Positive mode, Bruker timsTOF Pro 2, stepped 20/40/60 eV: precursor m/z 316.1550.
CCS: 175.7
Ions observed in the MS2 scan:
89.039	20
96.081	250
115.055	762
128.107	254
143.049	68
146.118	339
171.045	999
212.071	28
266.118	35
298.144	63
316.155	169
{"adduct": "[M+H]+", "formula": "C18H21NO4", "fragments": "298.144 C18H20NO3+; 266.118 C17H16NO2+; 171.045 C11H7O2+; 146.118 C7H16NO2+; 143.049 C10H7O+; 128.107 C7H14NO+; 115.055 C9H7+; 96.081 C6H10N+", "neutral_losses": "H2O (water) to 298.144", "smiles": "COCC1(O)CCN(C(=O)c2cc3ccccc3cc2O)CC1"}
